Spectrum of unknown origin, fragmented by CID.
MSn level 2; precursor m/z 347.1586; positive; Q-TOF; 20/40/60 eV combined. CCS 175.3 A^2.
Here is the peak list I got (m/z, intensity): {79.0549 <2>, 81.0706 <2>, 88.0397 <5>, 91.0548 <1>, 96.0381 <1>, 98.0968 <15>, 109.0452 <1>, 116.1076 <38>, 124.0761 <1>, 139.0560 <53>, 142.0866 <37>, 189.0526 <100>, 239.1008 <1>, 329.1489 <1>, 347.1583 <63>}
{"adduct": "[M+H]+", "formula": "C16H21F3N2O3", "smiles": "FC(F)(F)C(NC(=O)N1CCCC(CO)C1)c1ccc(OC)cc1"}
